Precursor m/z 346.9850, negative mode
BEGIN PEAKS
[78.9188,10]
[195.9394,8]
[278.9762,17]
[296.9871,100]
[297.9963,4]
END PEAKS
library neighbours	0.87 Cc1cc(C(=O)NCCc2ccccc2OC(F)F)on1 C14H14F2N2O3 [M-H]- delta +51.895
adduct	[M-H]-
formula	C12H11BrF2N2O3
fragments	296.9871 C11H10BrN2O3-, 278.9762 C11H8BrN2O2-, 78.9188 Br-
diagnostic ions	78.9188 = bromide
smiles	NC(=O)C1(NC(=O)c2ccc(Br)cc2OC(F)F)CC1
name	4-bromo-N-(1-carbamoylcyclopropyl)-2-(difluoromethoxy)benzamide
instrument	Bruker timsTOF Pro 2
collision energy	stepped 20/40/60 eV
ccs	171.5
